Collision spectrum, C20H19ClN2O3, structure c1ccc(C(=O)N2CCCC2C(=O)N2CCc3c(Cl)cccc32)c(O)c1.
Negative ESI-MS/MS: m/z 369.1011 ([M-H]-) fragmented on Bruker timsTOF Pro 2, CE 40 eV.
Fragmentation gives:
**BIG PEAKS (above 30% of base peak)** 152.0276 [C8H7ClN-]	144.0453 [C9H6NO-]
**MID-SIZE PEAKS (5-30%)** 172.0770 [C11H10NO-]	116.0486
